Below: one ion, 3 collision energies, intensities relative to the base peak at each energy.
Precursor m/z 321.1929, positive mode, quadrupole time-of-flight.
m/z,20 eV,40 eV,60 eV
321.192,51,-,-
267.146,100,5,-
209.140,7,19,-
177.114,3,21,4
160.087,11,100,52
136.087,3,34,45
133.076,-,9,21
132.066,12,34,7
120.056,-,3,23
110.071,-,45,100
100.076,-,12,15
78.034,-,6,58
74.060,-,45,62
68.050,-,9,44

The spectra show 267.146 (C12H19N4O3+) as the strongest signal at low energy, with 110.071 (C5H8N3+) taking its place at high energy.
{"adduct": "[M+H]+", "fragments": "267.146 C12H19N4O3+, 209.140 C10H17N4O+, 177.114 C9H13N4+, 160.087 C9H10N3+, 136.087 C7H10N3+, 133.076 C8H9N2+, 132.066 C5H10NO3+, 120.056 C6H6N3+", "formula": "C16H24N4O3", "smiles": "COC1CC(c2nc(C3CC3)n[nH]2)N(C(=O)COCC2CC2)C1"}
